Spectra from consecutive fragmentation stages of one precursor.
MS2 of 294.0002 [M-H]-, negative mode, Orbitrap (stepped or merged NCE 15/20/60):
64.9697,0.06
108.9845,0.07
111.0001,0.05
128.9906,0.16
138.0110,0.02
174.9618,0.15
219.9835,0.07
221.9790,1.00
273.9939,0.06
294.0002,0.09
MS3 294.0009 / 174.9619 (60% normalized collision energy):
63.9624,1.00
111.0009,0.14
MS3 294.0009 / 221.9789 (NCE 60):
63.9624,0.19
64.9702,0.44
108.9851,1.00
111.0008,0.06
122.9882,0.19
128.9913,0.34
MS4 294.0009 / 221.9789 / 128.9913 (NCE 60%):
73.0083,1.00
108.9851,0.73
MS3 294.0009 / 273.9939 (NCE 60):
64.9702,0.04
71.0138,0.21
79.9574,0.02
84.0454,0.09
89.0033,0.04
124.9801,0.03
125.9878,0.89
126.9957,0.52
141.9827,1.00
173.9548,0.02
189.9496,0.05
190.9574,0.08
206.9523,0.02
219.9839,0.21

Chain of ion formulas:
C10H10ClFNO4S-, minus C4H6FNO2 gives C6H4ClO2S-
C10H10ClFNO4S-, minus FH5O3 gives C10H5ClNOS-
C10H10ClFNO4S-, minus FH gives C10H9ClNO4S-
formula: C10H11ClFNO4S
smiles: O=S(=O)(c1ccc(Cl)cc1F)N(C)CCC(=O)O
